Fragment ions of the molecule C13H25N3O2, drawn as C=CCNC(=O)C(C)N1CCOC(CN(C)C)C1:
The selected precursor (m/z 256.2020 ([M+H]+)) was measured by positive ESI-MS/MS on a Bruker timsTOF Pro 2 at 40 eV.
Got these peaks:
mz,intensity,formula
70.0657,20,C4H8N+
83.0609,9,C4H7N2+
84.0814,37,C5H10N+
86.0605,21,C4H8NO+
86.0969,17,C5H12N+
88.0763,45,C4H10NO+
98.0969,19,C6H12N+
99.0684,10,C5H9NO+
100.0762,42,C5H10NO+
102.0913,8,C5H12NO+
108.0816,6,C7H10N+
114.0917,14,C6H12NO+
126.0918,100,C7H12NO+
155.1177,10,C8H15N2O+
171.1496,6,C9H19N2O+
211.1456,9,C11H19N2O2+
Ion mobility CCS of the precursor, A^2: 156.4
